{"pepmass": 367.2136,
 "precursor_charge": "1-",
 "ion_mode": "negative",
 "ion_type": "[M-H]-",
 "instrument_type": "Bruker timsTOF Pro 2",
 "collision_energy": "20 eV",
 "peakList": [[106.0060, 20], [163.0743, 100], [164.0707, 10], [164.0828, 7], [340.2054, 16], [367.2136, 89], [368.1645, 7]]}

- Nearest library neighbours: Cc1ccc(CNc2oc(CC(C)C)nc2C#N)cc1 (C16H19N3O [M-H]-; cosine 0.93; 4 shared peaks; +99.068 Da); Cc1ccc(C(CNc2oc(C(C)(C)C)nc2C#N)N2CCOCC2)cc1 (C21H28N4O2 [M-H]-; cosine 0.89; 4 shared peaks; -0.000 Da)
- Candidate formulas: C21H28N4O2 (-0.9 ppm), C20H32O6 (+2.7 ppm), C16H34ClFN4S (+8.7 ppm); 38 CHNOPSFCl formulas within 10 ppm
- What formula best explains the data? C21H28N4O2
- Which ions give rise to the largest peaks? 340.2054 C20H26N3O2-, 164.0828 C8H10N3O-, 106.0060 C4N3O-
- Which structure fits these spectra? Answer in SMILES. c1(CC(C)C)nc(C#N)c(NCC(c2ccc(C)cc2)N2CCOCC2)o1
